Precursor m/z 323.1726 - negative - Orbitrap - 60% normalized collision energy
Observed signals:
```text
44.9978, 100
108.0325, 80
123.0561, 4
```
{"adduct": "[M+HCOO]-", "candidate_formulas": "C14H22N4O2 (+0.4 ppm), C14H30OS2 (+2.1 ppm), C9H23ClN8 (+3.5 ppm); 4 CHNOPSFCl formulas within 5 ppm", "formula": "C14H22N4O2", "fragments": "123.0561 C6H7N2O-; 108.0325 C5H4N2O-", "smiles": "COc1ccc(NC(=O)NCC2CCN(C)CC2)cn1"}
